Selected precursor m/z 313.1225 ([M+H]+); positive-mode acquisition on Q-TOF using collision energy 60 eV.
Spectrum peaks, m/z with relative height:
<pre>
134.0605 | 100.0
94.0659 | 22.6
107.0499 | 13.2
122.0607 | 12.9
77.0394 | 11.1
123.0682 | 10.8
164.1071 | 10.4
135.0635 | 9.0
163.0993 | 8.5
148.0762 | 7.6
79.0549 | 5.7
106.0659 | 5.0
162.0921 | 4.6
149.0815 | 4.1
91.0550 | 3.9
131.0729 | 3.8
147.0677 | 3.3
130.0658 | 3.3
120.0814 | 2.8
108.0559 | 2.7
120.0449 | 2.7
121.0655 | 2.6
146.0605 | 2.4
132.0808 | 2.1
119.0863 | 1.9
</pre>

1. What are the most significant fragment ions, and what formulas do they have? 134.0605 C8H8NO+; 107.0499 C7H7O+; 94.0659 C6H8N+
2. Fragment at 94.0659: C6H8N+
3. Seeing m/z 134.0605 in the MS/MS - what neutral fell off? C6H13NO3S
4. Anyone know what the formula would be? C14H20N2O4S
5. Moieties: amide; sulfonamide; benzene ring
6. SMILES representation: CCS(=O)(=O)NCC(=O)N1CC(C)Oc2cc(C)ccc21
